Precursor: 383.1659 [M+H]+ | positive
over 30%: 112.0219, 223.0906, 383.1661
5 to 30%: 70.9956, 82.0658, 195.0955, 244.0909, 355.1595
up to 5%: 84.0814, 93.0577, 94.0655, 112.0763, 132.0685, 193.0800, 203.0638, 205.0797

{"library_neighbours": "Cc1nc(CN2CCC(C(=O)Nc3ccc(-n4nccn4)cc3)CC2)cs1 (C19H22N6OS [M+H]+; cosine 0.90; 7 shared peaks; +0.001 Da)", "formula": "C19H22N6OS", "diagnostic_ions": "84.0814 = tetrahydropyridinium (piperidine type)", "smiles": "c1(-n2ccnn2)cccc(NC(=O)C2CCN(Cc3csc(C)n3)CC2)c1", "instrument": "Bruker timsTOF Pro 2", "collision_energy": "20/40/60 eV combined", "ccs": "192.2"}
